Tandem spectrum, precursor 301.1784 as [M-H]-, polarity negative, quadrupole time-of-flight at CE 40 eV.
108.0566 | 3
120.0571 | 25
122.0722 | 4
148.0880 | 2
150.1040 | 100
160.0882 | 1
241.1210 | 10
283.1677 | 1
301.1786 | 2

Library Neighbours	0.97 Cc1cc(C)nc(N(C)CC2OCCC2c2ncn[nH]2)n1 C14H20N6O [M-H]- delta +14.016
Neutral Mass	302.1855
Formula	C15H22N6O
Fragments	241.1210 C12H13N6-, 150.1040 C8H12N3-, 122.0722 C6H8N3-, 120.0571 C6H6N3-
Groups	pyrimidine
Smiles	C1CC(c2ncn[nH]2)C(CN(C)c2nc(C)cc(CC)n2)O1
Name	4-ethyl-N,6-dimethyl-N-{[(2S,3S)-3-(1H-1,2,4-triazol-5-yl)oxolan-2-yl]methyl}pyrimidin-2-amine
